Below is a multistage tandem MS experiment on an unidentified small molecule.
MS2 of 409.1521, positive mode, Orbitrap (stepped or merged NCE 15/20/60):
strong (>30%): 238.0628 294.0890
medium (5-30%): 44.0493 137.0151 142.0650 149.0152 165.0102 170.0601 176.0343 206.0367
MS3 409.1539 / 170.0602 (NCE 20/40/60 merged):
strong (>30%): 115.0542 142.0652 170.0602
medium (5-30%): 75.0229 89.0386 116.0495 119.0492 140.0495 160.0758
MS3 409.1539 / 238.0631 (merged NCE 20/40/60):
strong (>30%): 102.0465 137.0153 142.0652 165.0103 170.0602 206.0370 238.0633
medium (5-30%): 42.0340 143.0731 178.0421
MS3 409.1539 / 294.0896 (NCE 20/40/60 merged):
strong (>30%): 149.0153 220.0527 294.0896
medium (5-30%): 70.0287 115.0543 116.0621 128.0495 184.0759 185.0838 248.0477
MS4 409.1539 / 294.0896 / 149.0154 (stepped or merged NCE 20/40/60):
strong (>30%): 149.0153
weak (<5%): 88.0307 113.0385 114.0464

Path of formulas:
C20H26ClN2O5+, minus C9H18ClNO4 gives C11H8NO+
C20H26ClN2O5+, minus C8H13NO3 gives C12H13ClNO2+
C20H26ClN2O5+, minus C5H9NO2 gives C15H17ClNO3+
Adduct: [M+H]+
Formula: C20H25ClN2O5
Smiles: CCOC(=O)C1=C(COCCN)NC(C)=C(C(=O)OC)C1c1ccccc1Cl
Name: Levamlodipine
